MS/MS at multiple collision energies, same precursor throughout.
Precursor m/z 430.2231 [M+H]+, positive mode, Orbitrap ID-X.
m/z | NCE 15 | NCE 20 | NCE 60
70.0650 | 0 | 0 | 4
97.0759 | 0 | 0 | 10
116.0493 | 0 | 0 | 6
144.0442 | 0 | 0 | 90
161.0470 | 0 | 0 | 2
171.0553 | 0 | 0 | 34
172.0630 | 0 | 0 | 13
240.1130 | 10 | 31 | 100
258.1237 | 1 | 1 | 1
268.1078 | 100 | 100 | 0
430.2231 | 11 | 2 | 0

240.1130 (C14H14N3O+) becomes the base peak at high energy, while 268.1078 (C15H14N3O2+) holds that role at low energy.
Q: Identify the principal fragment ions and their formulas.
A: 268.1078 C15H14N3O2+, 240.1130 C14H14N3O+, 172.0630 C10H8N2O+, 171.0553 C10H7N2O+, 144.0442 C9H6NO+
Q: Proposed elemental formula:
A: C25H27N5O2
Q: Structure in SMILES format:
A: CCCc1nnc(-c2cc3ccccc3n2CC(=O)N2CCN(c3ccccc3)CC2)o1
